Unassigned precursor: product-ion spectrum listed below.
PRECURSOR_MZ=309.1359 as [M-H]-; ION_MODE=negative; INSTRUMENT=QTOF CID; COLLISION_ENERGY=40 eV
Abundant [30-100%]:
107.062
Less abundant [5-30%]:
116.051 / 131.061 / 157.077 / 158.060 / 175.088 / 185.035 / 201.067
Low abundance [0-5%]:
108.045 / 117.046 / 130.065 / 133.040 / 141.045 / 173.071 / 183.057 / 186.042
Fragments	201.067 C11H9N2O2-; 185.035 C10H5N2O2-; 175.088 C10H11N2O-; 158.060 C10H8NO-; 157.077 C10H9N2-; 133.040 C7H5N2O-; 131.061 C8H7N2-; 107.062 C6H7N2-
Formula	C17H18N4O2
Rdbe	11
Smiles	Cc1cnccc1NC(=O)C1CC1C(=O)Nc1ccncc1C
